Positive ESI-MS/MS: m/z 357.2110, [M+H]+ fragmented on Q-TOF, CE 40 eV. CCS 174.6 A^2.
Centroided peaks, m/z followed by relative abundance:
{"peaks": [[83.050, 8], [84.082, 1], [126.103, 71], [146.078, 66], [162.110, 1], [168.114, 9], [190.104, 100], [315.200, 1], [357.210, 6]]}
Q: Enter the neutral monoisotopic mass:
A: 356.2024
Q: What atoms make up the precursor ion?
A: C17H27F2N4O2+
Q: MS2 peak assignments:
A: 168.114 C8H14N3O+, 146.078 C7H10F2N+, 126.103 C6H12N3+
Q: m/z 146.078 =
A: C7H10F2N+
Q: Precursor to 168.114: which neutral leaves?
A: C9H13F2NO
Q: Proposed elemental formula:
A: C17H26F2N4O2
Q: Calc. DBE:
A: 6
Q: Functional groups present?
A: amide; tertiary amine; piperidine
Q: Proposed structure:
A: CC(=O)N1CCCC(c2noc(CC3CCN(CC(F)F)CC3)n2)C1
